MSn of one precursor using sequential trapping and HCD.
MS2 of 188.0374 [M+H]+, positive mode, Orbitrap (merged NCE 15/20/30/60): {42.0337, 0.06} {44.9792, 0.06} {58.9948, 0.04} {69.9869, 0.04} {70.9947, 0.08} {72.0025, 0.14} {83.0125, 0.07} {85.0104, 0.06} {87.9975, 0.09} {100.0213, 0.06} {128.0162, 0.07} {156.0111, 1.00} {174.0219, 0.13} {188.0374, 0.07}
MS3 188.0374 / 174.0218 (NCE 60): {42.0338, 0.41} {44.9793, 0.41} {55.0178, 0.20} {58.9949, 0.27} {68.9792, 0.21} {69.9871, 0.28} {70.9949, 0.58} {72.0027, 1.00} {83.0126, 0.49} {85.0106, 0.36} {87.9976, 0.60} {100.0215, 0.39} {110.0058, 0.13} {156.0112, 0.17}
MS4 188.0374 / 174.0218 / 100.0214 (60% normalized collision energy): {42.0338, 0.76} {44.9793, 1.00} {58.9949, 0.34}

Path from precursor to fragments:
C7H10NO3S+, minus CH2 gives C6H8NO3S+, minus C2H2O3 gives C4H6NS+
{"formula": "C7H9NO3S", "smiles": "COCc1nc(C)c(C(=O)O)s1"}
